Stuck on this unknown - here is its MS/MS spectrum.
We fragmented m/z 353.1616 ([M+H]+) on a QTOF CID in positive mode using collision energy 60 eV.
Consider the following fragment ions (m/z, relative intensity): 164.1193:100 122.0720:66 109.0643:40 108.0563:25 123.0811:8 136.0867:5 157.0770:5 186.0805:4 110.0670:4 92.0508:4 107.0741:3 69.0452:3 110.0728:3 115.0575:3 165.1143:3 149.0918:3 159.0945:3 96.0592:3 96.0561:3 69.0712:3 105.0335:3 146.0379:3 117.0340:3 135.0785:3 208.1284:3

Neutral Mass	352.1535
Precursor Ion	C19H21N4O3+
Fragments	165.1143 C8H13N4+; 164.1193 C9H14N3+; 136.0867 C7H10N3+; 122.0720 C6H8N3+; 110.0728 C5H8N3+; 108.0563 C5H6N3+; 96.0561 C4H6N3+
Formula	C19H20N4O3
Rdbe	12
Groups	amide, benzene ring
Name	4-oxo-N-(2-{5H,6H,7H,8H,9H-[1,2,4]triazolo[4,3-a]azepin-3-yl}ethyl)-4H-chromene-2-carboxamide
Smiles	O=C(NCCc1nnc2n1CCCCC2)c1cc(=O)c2ccccc2o1
